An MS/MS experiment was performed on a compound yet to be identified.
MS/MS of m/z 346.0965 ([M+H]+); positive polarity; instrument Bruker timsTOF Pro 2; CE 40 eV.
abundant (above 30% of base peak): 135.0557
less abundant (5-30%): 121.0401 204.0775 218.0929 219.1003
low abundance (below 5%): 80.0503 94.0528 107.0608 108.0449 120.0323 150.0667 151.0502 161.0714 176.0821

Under [M+H]+, neutral M equals 346.0965 - 1.0073 = 345.0892 Da.
Searched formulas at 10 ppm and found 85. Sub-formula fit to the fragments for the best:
C15H15N5O3S -1.0 ppm, 100%
C13H9F2N9O -1.7 ppm, 100%
C17H16ClN3O3 +3.5 ppm, 100%
C17H16ClN3O3 or C15H15N5O3S? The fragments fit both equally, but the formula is C17H16ClN3O3 (+3.5 ppm, RDBE 11).
Assign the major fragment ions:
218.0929 C11H12N3O2+, loss of C6H5ClO
204.0775 C10H10N3O2+, loss of C7H7ClO
150.0667 C7H8N3O+, loss of C10H9ClO2
Substructure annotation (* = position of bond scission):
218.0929 *C(C)(C)c1nc(-c2ccncc2OC)no1
Candidate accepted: COc1cnccc1-c1noc(C(C)(C)Oc2ccc(Cl)cc2)n1, C17H16ClN3O3.
